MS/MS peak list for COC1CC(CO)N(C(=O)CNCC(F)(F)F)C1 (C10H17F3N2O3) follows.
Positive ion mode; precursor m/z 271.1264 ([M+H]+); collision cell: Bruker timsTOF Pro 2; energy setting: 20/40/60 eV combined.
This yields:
80.050 25
82.066 103
92.031 249
100.077 182
112.038 590
114.092 128
132.103 999
253.117 87
271.127 354
CCS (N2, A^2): 153.5
